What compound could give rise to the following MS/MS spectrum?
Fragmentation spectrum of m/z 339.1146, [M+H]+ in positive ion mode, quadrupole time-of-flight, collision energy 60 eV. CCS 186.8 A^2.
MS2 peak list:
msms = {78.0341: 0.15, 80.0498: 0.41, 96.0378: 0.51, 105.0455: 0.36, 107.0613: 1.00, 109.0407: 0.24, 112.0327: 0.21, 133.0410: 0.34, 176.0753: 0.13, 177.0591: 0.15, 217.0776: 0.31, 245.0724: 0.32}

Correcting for [M+H]+, the parent compound comes out at 339.1146 - 1.0073 = 338.1073 Da.
Tolerance 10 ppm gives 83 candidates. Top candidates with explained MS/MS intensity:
C12H15FN8OS -0.1 ppm, 100%
C19H15FN2O3 +1.9 ppm, 100%
C14H16ClFN6O +4.5 ppm, 100%
Coverage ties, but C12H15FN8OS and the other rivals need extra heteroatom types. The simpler C19H15FN2O3 is right (+1.9 ppm; RDBE 13).
Fragment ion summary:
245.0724 C13H10FN2O2+, loss of C6H6O
217.0776 C12H10FN2O+, loss of C7H6O2
176.0753 C10H9FN2+, loss of C9H7O3
112.0327 C6H5FO+, loss of C13H11N2O2
96.0378 C6H5F+, loss of C13H11N2O3
80.0498 C5H6N+, loss of C14H10FNO3
78.0341 C5H4N+, loss of C14H12FNO3
Fragment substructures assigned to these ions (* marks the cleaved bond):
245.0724 *CC(=O)Nc1ccc(Oc2ccc(F)cc2)nc1
112.0327 *Oc1ccc(F)cc1
96.0378 *c1ccc(F)cc1
80.0498 *c1ccc(*)nc1
So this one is N-[6-(4-fluorophenoxy)pyridin-3-yl]-2-phenoxyacetamide, C19H15FN2O3, with SMILES O=C(COc1ccccc1)Nc1ccc(Oc2ccc(F)cc2)nc1.
Isomers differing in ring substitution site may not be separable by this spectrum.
